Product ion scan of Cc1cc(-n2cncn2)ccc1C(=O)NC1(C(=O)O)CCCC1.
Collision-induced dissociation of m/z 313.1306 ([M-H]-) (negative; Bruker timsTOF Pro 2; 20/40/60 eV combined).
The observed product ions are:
313.1307 999 C16H17N4O3-
158.0723 711 C9H8N3-
269.1406 451 C15H17N4O-
131.0615 165
130.0537 96
68.0249 84 C2H2N3-
157.0642 65
